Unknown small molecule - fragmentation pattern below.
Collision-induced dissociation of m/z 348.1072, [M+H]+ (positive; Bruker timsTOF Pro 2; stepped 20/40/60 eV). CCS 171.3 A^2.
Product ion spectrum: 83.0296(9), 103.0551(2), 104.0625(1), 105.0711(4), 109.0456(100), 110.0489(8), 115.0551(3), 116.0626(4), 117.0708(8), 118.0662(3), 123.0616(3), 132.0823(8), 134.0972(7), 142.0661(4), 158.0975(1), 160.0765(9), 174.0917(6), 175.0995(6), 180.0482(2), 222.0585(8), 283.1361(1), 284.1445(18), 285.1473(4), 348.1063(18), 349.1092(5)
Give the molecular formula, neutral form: C18H18FNO3S. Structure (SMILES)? O=C(CS(=O)(=O)Cc1cccc(F)c1)N1CCc2ccccc2C1.
